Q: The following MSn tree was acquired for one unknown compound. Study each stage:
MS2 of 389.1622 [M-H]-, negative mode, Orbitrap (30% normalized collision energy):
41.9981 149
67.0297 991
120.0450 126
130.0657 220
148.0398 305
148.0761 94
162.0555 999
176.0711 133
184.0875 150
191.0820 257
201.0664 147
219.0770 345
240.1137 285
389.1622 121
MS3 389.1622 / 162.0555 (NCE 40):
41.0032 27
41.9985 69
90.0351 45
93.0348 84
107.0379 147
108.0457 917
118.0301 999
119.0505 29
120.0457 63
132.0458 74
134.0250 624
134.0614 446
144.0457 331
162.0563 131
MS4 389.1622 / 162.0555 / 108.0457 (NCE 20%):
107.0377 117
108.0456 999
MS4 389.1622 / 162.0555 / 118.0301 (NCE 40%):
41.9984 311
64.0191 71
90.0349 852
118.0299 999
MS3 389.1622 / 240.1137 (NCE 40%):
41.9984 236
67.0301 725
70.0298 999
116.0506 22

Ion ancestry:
C22H21N4O3-, minus C13H13N3O gives C9H8NO2-, minus C3H2O gives C6H6NO-
C22H21N4O3-, minus C13H13N3O gives C9H8NO2-, minus C2H4O gives C7H4NO-
- Which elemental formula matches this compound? C22H22N4O3
- Proposed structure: CC1Oc2ccccc2N(CC(=O)NCc2ccccc2Cn2ccnc2)C1=O
